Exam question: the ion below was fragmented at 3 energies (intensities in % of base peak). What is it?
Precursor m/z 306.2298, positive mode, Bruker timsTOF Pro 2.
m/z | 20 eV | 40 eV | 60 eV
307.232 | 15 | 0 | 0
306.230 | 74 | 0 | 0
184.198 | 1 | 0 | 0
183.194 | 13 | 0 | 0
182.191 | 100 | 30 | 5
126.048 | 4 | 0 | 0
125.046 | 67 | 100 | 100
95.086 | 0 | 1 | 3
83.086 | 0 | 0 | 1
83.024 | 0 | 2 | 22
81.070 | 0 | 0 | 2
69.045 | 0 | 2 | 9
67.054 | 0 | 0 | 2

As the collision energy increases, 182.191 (C12H24N+) gives way to 125.046 (C4H5N4O+) as the dominant ion.
What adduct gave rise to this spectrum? [M+H]+
Which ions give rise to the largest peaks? 182.191 C12H24N+, 125.046 C4H5N4O+, 83.024 C3H3N2O+
Candidate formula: C16H27N5O
Candidate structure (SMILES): Cn1nncc1NC(=O)N1CCC(CC2CCCCC2)CC1
